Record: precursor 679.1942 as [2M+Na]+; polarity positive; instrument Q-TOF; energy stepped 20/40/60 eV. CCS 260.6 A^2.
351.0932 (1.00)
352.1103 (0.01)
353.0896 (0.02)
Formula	C13H20N4O2S2
